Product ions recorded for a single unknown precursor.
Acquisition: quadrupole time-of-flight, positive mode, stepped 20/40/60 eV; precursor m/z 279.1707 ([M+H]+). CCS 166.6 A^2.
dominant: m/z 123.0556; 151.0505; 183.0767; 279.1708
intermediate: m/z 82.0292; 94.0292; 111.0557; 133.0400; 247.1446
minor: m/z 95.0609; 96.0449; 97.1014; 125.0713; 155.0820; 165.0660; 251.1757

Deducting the [M+H]+ adduct from the precursor gives 279.1707 - 1.0073 = 278.1634 Da.
Accurate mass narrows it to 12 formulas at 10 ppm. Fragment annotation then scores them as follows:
C15H22N2O3 +1.4 ppm, 100%
C13H24F2N2S +2.1 ppm, 32%
C9H23N6O2P +5.1 ppm, 14%
The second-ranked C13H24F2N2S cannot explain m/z 151.0505, whereas C15H22N2O3 assigns it as C7H7N2O2+.
Most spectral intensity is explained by C15H22N2O3; it sits at +1.4 ppm with RDBE 6.
Annotated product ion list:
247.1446 C14H19N2O2+, loss of methanol (CH4O)
183.0767 C8H11N2O3+, loss of C7H12
151.0505 C7H7N2O2+, loss of C8H16O
133.0400 C7H5N2O+, loss of C8H18O2
123.0556 C6H7N2O+, loss of C9H16O2
111.0557 C5H7N2O+, loss of C10H16O2
94.0292 C5H4NO+, loss of C10H19NO2
These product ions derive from C1(COc2cccnc2NC(=O)COC)CCCCC1, molecular formula C15H22N2O3.
